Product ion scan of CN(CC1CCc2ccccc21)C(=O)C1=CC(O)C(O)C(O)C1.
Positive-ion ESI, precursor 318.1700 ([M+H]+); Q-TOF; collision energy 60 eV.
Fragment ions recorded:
#1 91.0550 1.00
#2 103.0552 0.03
#3 115.0548 0.17
#4 116.0626 0.30
#5 127.0550 0.07
#6 128.0627 0.23
#7 129.0705 0.30
#8 131.0861 0.39
CCS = 170.2
